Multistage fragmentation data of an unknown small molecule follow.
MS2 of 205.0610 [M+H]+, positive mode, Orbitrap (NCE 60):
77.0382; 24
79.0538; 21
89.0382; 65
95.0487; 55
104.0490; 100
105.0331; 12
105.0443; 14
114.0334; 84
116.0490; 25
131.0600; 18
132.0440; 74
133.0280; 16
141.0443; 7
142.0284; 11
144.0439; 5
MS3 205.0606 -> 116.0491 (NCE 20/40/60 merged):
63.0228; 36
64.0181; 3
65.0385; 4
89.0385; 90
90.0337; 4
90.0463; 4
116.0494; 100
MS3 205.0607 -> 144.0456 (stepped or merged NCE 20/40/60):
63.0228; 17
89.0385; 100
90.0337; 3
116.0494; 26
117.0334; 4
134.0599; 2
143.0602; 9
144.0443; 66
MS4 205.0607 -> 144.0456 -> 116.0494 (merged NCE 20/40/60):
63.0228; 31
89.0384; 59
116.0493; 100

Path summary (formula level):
C10H9N2O3+ -(C2H3NO3)-> C8H6N+
Formula: C10H8N2O3
Smiles: O=C(O)C1=NNC(=O)C1c1ccccc1
Name: 5-oxo-4-phenyl-4,5-dihydro-1H-pyrazole-3-carboxylic acid
